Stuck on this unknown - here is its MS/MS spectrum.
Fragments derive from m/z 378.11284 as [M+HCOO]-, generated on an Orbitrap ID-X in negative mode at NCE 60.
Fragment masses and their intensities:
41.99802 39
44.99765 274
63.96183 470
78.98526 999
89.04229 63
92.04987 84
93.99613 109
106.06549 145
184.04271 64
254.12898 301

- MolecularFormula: C16H19N3O3S
- Structure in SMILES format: Cc1ccc(N(CC(=O)NCc2ccncc2)S(C)(=O)=O)cc1
- Any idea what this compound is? 2-[4-methyl(methylsulfonyl)anilino]-N-(4-pyridinylmethyl)acetamide
